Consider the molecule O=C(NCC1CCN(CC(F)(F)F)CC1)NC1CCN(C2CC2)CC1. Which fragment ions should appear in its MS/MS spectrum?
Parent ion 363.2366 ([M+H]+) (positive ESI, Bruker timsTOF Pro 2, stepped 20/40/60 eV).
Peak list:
m/z	Intensität
96.0818	4
122.0972	4
124.1130	36
126.0532	4
141.1392	6
167.1188	100
180.1003	21
197.1264	3
223.1064	15
363.2380	98
Ion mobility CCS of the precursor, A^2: 187.7
